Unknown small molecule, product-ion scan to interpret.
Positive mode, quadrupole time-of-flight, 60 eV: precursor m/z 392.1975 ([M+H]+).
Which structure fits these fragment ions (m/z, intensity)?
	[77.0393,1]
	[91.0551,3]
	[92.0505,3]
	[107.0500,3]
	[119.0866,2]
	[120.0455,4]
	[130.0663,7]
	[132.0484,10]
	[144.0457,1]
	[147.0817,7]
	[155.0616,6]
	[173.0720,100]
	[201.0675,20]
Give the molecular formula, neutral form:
C23H25N3O3
Structural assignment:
CCOc1ccc(C2CCCN2C(=O)CCc2nc3ccccc3c(=O)[nH]2)cc1
